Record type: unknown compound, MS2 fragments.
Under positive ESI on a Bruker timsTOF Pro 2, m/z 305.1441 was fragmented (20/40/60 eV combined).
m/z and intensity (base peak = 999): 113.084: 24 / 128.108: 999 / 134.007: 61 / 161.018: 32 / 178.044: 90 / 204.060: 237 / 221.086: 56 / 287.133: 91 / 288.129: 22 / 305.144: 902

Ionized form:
[M+H]+
Give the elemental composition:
C15H20N4OS
Compound:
2,2-dimethyl-N-(2-{[6-(thiophen-2-yl)pyrazin-2-yl]amino}ethyl)propanamide
SMILES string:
CC(C)(C)C(=O)NCCNc1cncc(-c2cccs2)n1
